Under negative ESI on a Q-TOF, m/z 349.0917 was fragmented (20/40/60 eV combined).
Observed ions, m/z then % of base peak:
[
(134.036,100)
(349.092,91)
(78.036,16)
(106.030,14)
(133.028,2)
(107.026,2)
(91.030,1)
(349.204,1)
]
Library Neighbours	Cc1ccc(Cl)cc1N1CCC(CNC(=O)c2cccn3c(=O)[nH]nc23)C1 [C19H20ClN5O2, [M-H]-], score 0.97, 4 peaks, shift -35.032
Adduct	[M-H]-
Neutral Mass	350.0991
Candidate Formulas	C16H13F3N4O2 (-0.2 ppm), C15H20F2O5S (-2.8 ppm), C15H19N4O2PS (+6.7 ppm), C12H24ClFO6S (+6.7 ppm), C12H17F2N4O4P (+9.8 ppm); 105 CHNOPSFCl formulas within 10 ppm
Formula	C16H13F3N4O2
Precursor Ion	C16H12F3N4O2-
Fragments	134.036 C6H4N3O-
Smiles	CC(NC(=O)c1cccn2c(=O)[nH]nc12)c1cccc(C(F)(F)F)c1
